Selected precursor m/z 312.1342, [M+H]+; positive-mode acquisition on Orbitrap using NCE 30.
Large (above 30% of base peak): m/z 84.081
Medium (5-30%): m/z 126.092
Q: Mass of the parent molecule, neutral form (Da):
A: 311.1270
Q: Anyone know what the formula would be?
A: C17H17N3O3
Q: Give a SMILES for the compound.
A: CC(=O)N1CCC(C)(c2nc(-c3cc4ccccc4o3)no2)C1
